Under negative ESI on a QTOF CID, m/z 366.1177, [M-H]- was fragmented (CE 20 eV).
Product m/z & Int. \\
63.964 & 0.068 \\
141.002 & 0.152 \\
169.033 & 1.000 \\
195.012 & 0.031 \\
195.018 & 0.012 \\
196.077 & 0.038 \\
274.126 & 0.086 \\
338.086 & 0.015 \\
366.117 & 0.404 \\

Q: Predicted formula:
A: C21H21NO3S
Q: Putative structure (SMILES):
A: CCS(=O)(=O)c1ccccc1C(=O)NC(C)c1ccc2ccccc2c1
Q: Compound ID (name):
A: 2-(ethanesulfonyl)-N-[1-(naphthalen-2-yl)ethyl]benzamide
